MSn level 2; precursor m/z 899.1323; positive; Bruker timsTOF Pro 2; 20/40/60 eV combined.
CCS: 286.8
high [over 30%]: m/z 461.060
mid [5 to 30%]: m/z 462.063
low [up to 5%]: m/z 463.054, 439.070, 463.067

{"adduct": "[2M+Na]+", "formula": "C22H18N2O4S2", "precursor_ion": "C44H36N4NaO8S4+", "rdbe": "15"}
